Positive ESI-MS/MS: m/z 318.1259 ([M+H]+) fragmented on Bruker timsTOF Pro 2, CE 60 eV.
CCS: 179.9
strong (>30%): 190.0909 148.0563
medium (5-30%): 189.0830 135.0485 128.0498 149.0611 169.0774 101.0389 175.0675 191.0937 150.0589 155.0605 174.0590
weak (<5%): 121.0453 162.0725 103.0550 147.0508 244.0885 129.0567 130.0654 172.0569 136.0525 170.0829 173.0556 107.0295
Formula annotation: C16H16FN3O3
Formula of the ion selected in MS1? C16H17FN3O3+
Major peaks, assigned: 244.0885 C13H11FN3O+; 190.0909 C11H11FN2+; 189.0830 C11H10FN2+; 175.0675 C10H8FN2+; 174.0590 C10H7FN2+; 162.0725 C10H9FN+; 155.0605 C10H7N2+; 148.0563 C9H7FN+
What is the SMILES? Cc1cc(C)n(-c2ccc(C(=O)NC3(C(=O)O)CC3)cc2F)n1
